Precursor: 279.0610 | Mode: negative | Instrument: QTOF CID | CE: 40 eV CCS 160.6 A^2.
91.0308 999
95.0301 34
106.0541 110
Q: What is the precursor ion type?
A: [M-H]-
Q: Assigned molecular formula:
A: C13H13FN2O2S
Q: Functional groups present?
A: sulfonamide; benzene ring; pyridine; aryl fluoride
Q: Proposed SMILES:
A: Cc1cccc(NS(=O)(=O)Cc2cccc(F)c2)n1
Q: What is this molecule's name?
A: 1-(3-fluorophenyl)-N-(6-methylpyridin-2-yl)methanesulfonamide
